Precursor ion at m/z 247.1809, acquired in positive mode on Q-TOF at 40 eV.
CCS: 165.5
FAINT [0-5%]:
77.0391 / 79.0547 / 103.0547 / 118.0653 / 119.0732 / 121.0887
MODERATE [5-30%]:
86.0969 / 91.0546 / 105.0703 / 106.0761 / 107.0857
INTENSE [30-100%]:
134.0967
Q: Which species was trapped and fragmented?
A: [M+H]+
Q: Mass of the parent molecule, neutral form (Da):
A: 246.1732
Q: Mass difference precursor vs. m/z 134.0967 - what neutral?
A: C6H11NO
Q: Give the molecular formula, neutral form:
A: C15H22N2O
Q: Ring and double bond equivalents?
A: 6
Q: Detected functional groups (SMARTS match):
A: amide, aniline nitrogen, benzene ring, piperidine
Q: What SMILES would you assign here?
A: Cc1cc(C)cc(NCC(=O)N2CCCCC2)c1
Q: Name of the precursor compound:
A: 2-[(3,5-dimethylphenyl)amino]-1-(piperidin-1-yl)ethan-1-one
